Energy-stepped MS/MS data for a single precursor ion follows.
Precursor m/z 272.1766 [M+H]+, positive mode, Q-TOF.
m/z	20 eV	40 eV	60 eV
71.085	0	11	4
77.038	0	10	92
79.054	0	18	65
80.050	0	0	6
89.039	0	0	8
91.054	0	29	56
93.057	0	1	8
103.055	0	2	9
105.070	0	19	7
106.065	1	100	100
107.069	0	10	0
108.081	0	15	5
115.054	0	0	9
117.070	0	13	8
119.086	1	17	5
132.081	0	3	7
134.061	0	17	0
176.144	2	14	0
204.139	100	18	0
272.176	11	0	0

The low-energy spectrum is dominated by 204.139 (C13H18NO+), the high-energy spectrum by 106.065 (C7H8N+).
{"fragments": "204.139 C13H18NO+, 176.144 C12H18N+, 134.061 C8H8NO+, 108.081 C7H10N+, 106.065 C7H8N+, 91.054 C7H7+, 79.054 C6H7+, 77.038 C6H5+", "formula": "C16H21N3O", "smiles": "CCC(CC)C(=O)Nc1cccc(Cn2cccn2)c1"}
